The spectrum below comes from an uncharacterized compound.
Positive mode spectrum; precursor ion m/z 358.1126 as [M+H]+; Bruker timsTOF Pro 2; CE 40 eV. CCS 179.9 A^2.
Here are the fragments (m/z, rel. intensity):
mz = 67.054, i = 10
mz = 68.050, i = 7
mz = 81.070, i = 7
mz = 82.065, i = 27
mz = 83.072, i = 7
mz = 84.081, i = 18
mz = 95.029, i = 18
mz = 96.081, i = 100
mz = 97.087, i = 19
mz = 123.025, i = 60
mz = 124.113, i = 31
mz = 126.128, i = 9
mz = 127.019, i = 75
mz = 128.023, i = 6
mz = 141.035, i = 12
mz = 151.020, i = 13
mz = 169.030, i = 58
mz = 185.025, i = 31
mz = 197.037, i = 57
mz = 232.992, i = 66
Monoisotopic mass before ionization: 357.1046. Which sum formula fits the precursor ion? C16H21FNO5S+. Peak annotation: 232.992 C8H6FO5S+, 169.030 C8H6FO3+, 124.113 C8H14N+, 123.025 C7H4FO+, 96.081 C6H10N+. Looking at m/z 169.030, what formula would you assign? C8H6FO3+. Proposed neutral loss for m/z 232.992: C8H15N. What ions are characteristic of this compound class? 84.081 = tetrahydropyridinium (piperidine type). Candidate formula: C16H20FNO5S. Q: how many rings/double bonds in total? 7. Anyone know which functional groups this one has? carboxylic acid; sulfonamide; benzene ring; piperidine; aryl fluoride. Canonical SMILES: O=C(O)COc1ccc(S(=O)(=O)N2CCCC(C3CC3)C2)cc1F.
